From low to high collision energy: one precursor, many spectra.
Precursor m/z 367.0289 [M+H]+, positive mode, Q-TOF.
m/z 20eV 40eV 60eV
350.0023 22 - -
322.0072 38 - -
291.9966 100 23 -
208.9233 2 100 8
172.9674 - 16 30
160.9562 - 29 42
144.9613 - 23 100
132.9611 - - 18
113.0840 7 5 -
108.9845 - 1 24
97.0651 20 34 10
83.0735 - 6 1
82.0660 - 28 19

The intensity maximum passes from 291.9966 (C11H12Cl2NO2S+) at low energy to 144.9613 (C6H3Cl2+) at high energy.
{"fragments": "350.0023 C13H14Cl2NO4S+, 322.0072 C12H14Cl2NO3S+, 291.9966 C11H12Cl2NO2S+, 208.9233 C6H3Cl2O2S+, 144.9613 C6H3Cl2+, 108.9845 C6H2Cl+, 97.0651 C6H9O+, 82.0660 C5H8N+", "formula": "C13H16Cl2N2O4S", "smiles": "NC(=O)C1(CNS(=O)(=O)c2ccc(Cl)cc2Cl)CCOCC1", "name": "4-[(2,4-dichlorobenzenesulfonamido)methyl]oxane-4-carboxamide"}
